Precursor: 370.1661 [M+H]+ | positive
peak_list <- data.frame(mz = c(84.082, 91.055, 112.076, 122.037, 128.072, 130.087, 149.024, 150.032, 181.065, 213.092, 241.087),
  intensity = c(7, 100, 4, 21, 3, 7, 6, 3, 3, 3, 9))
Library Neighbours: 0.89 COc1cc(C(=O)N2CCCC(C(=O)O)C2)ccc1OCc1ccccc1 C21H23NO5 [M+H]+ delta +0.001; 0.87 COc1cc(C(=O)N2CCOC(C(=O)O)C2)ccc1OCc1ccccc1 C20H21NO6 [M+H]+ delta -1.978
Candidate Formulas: C22H27NS2 (+0.9 ppm), C21H23NO5 (+3.3 ppm), C19H25F2NO2S (+3.8 ppm), C18H27NO5S (-5.9 ppm); 65 CHNOPSFCl formulas within 10 ppm
Formula: C21H23NO5
Fragments: 241.087 C15H13O3+; 122.037 C7H6O2+; 91.055 C7H7+
Rdbe: 11
Smiles: COc1cc(C(=O)N2CCC(C)(C(=O)O)C2)ccc1OCc1ccccc1
Instrument: Bruker timsTOF Pro 2
Collision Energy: 40 eV
Ccs: 195.2
